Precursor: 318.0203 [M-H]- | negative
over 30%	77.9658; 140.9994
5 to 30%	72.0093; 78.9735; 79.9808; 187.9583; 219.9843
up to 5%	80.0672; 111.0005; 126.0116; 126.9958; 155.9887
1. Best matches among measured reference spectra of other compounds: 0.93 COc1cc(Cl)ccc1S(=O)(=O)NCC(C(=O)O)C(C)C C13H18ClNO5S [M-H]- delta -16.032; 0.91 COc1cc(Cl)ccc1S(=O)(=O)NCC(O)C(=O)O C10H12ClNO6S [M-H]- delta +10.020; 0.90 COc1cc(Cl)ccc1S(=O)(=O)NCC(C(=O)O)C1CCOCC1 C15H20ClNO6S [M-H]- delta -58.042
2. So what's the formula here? C12H14ClNO5S
3. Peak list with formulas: 219.9843 C7H7ClNO3S-; 187.9583 C6H3ClNO2S-; 79.9808 H2NO2S-; 78.9735 HNO2S-; 77.9658 NO2S-
4. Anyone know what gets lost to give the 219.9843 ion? C5H6O2
5. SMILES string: C=CCC(NS(=O)(=O)c1ccc(Cl)cc1OC)C(=O)O
6. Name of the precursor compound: 2-(4-chloro-2-methoxybenzenesulfonamido)pent-4-enoic acid
7. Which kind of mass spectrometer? Bruker timsTOF Pro 2
8. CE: 60 eV
9. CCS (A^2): 166.5
